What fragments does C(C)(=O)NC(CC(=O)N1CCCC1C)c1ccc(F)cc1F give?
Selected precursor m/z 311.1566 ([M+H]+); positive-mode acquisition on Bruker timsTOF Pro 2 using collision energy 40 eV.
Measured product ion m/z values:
LARGE, >30%: 142.0469 167.0308
MEDIUM, 5-30%: 112.0761 86.0964 139.0359 69.0700 184.0575 128.1075 252.1189
SMALL, <5%: 84.0813
CCS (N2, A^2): 171.1
